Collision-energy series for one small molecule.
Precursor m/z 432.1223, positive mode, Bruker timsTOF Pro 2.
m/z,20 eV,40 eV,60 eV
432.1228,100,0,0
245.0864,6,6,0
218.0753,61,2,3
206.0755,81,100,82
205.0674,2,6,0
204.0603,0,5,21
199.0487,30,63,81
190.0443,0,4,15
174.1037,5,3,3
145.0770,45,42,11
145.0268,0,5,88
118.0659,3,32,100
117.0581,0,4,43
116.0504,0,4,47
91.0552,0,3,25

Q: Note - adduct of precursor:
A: [M+H]+
Q: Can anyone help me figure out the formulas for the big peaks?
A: 218.0753 C11H12N3S+; 206.0755 C10H12N3S+; 204.0603 C10H10N3S+; 190.0443 C9H8N3S+; 145.0268 C7H4F3+; 91.0552 C7H7+
Q: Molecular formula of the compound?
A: C19H16F3N7S
Q: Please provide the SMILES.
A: Cc1ccccc1-c1nnc(SCc2nnnn2-c2ccc(C(F)(F)F)cc2)n1C
